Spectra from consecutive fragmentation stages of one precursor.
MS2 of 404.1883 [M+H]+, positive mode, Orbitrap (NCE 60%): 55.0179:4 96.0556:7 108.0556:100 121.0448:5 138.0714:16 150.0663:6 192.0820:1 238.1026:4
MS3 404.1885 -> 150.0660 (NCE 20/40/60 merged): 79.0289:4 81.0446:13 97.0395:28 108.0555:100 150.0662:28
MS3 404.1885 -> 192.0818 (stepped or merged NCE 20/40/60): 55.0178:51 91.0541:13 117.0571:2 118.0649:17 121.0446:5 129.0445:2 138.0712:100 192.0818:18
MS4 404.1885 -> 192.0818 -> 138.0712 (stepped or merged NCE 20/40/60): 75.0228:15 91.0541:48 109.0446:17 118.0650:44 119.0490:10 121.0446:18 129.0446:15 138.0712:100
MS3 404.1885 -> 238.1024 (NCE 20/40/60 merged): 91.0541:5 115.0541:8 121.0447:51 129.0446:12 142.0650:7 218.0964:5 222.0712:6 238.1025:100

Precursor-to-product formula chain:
C23H23FN5O+ -(C16H15FN2)-> C7H8N3O+
C23H23FN5O+ -(C12H12N4)-> C11H11FNO+ -(C3H2O)-> C8H9FN+
C23H23FN5O+ -(C7H10N4O)-> C16H13FN+
formula: C23H22FN5O
smiles: O=C(CCNc1ncccn1)NCC(c1ccc(F)cc1)c1c[nH]c2ccccc12
